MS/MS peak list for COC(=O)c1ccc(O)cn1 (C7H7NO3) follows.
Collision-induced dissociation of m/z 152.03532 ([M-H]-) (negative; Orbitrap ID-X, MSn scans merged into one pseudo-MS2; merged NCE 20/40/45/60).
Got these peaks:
peaks <- data.frame(mz = c(64.01899, 65.99822, 93.02142, 96.00891, 109.01678, 152.03439),
  intensity = c(2, 7, 33, 3, 42, 100))
